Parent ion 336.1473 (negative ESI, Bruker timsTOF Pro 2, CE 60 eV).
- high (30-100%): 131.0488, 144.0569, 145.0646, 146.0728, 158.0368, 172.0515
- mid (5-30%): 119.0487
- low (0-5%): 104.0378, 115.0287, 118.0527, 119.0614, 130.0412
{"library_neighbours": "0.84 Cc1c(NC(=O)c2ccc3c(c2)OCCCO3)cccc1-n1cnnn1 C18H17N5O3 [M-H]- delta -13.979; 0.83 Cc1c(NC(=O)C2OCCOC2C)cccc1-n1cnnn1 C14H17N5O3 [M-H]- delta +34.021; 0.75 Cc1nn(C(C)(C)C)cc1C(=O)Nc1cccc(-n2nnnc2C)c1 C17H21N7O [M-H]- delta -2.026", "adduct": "[M-H]-", "neutral_mass": "337.1539", "formula": "C18H19N5O2", "fragments": "145.0646 C10H9O-, 144.0569 C8H6N3-, 131.0488 C9H7O-", "smiles": "COc1ccccc1CCC(=O)Nc1ccc(C)c(-n2cnnn2)c1"}
